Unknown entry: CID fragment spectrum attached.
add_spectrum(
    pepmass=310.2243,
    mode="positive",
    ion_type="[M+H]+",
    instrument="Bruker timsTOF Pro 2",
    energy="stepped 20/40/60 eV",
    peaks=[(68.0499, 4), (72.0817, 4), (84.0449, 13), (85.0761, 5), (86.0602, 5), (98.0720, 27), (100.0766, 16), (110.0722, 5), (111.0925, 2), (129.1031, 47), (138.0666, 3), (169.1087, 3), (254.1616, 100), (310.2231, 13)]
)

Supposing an [M+H]+ ion, M works out to 310.2243 - 1.0073 = 309.2170 Da.
Even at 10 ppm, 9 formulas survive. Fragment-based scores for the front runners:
C15H27N5O2 +1.8 ppm, 100%
C13H32N3O3P -3.6 ppm, 77%
C13H26F3N5 +9.7 ppm, 91%
m/z 100.0766 fits C15H27N5O2 (as C5H10NO+) and rules out C13H26F3N5.
Fragments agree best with C15H27N5O2, which has 5 rings plus double bonds and a +1.8 ppm error.
Here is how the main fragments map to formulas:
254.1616 C11H20N5O2+, loss of butene (C4H8)
129.1031 C6H13N2O+, loss of C9H15N3O
110.0722 C5H8N3+, loss of C10H20N2O2
100.0766 C5H10NO+, loss of C10H18N4O
98.0720 C4H8N3+, loss of C11H20N2O2
86.0602 C4H8NO+, loss of C11H20N4O
85.0761 C4H9N2+, loss of C11H19N3O2
84.0449 C4H6NO+, loss of C11H22N4O
68.0499 C4H6N+, loss of C11H22N4O2
Substructures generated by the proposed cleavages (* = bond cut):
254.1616 *n1nc(C)cc1NC(=O)CN(C)C1CNCC1O
129.1031 *CN(C)C1CNCC1O
98.0720 *Nc1cc(C)nn1*
86.0602 *C1CNCC1O
Structure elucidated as Cc1cc(NC(=O)CN(C)C2CNCC2O)n(C(C)(C)C)n1; its formula is C15H27N5O2.
